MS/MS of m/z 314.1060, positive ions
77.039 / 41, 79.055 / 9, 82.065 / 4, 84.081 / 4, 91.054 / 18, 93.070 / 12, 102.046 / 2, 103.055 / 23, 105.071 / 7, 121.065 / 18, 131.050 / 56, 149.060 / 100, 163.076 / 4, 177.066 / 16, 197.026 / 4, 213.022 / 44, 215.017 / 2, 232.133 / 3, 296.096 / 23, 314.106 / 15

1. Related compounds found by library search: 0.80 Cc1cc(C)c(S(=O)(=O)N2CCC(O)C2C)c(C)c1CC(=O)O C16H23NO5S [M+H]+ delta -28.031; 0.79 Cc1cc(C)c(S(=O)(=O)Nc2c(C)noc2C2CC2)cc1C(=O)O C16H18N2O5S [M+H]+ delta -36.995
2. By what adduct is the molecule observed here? [M+H]+
3. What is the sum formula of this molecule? C14H19NO5S
4. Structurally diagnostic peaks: 77.039 = phenyl
5. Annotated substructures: carboxylic acid, alcohol, sulfonamide, benzene ring
6. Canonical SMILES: CCC1(O)CN(S(=O)(=O)c2cc(C(=O)O)c(C)cc2C)C1
7. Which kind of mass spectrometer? Bruker timsTOF Pro 2
8. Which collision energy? stepped 20/40/60 eV
9. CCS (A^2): 170.7
